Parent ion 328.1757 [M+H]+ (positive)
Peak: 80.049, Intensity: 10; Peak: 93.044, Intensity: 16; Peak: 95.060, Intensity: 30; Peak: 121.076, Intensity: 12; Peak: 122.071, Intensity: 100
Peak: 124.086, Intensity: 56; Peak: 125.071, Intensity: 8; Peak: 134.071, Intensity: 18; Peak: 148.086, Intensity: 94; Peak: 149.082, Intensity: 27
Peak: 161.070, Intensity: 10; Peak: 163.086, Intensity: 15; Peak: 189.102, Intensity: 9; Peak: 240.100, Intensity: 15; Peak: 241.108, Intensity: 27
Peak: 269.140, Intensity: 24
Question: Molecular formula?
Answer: C17H21N5O2
Question: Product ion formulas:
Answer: 148.086 C8H10N3+, 134.071 C7H8N3+, 124.086 C6H10N3+, 122.071 C6H8N3+, 95.060 C5H7N2+
Question: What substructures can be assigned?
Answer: amide
Question: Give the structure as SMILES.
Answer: Cc1ccc(N2CC(N(C)C(=O)c3noc4c3CCCC4)C2)nn1
Question: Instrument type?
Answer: Orbitrap ID-X
Question: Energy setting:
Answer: 60% (normalized)
